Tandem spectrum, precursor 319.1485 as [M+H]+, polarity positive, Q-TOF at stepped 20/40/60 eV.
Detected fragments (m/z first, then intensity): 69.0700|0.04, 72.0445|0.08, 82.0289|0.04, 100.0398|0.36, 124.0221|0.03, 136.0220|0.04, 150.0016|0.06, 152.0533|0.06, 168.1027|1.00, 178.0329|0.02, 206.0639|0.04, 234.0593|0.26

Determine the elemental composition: C17H22N2O2S. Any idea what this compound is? N-(cyclobutylmethyl)-4-(3,4-dihydro-2H-1,4-benzothiazin-4-yl)-4-oxobutanamide. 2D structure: O=C(CCC(=O)N1CCSc2ccccc21)NCC1CCC1.
